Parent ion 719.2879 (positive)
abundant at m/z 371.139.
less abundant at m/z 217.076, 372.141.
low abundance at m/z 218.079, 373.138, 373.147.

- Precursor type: [2M+Na]+
- Which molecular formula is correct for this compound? C18H21FN2O4
- MS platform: Bruker timsTOF Pro 2
- Which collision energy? 40 eV
- CCS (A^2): 254.2
